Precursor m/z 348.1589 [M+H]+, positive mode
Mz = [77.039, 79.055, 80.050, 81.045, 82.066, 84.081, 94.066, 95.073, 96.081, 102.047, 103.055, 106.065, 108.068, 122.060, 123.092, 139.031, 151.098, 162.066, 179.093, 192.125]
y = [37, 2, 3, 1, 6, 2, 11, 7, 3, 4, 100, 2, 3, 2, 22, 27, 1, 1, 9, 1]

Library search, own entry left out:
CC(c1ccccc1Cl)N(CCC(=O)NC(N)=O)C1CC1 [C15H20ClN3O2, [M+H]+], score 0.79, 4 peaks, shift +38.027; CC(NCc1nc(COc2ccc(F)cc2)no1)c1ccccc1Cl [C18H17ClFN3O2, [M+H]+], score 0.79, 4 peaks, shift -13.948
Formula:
C17H22ClN5O
PRECURSOR_FORMULA:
C17H23ClN5O+
Give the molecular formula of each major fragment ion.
179.093 C8H11N4O+; 139.031 C8H8Cl+; 108.068 C6H8N2+; 103.055 C8H7+; 102.047 C8H6+; 95.073 C6H9N+; 82.066 C5H8N+; 77.039 C6H5+
Which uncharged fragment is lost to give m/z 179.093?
C9H12ClN
Can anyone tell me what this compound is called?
3-{1-[1-(2-chlorophenyl)ethyl]piperidin-4-yl}-N-methyl-1H-1,2,4-triazole-5-carboxamide
Deduced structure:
CNC(=O)c1nc(C2CCN(C(C)c3ccccc3Cl)CC2)n[nH]1
MS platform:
Bruker timsTOF Pro 2
Collision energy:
60 eV
CCS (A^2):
181.3
